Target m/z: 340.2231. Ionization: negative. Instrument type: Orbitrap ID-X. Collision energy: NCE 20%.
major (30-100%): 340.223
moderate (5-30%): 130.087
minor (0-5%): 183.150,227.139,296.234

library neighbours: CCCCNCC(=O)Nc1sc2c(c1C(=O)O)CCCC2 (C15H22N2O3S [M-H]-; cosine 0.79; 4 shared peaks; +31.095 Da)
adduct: [M-H]-
neutral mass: 341.2315
formula: C17H31N3O4
neutral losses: CO2 (carbon dioxide) to 296.234
class: Amino acids, peptides, and analogues
np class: Amino acids and Peptides; Small peptides; Dipeptides
smiles: CCC(C)C(N)C(=O)N1CCCC1C(=O)NC(C(=O)O)C(C)CC
name: diprotin A
reported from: Bacillus cereus
